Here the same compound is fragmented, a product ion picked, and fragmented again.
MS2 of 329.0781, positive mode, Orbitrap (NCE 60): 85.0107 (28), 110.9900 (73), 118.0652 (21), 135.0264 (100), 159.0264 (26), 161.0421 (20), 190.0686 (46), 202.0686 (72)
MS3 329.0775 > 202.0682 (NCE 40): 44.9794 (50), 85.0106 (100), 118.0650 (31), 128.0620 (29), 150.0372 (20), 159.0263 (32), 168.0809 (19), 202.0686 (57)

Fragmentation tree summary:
C17H17N2OS2+ -(C5H5NOS)-> C12H12NS+
ADDUCT	[M+H]+
FORMULA	C17H16N2OS2
SMILES	Cc1ccccc1-c1nc(C)c(CNC(=O)c2ccsc2)s1
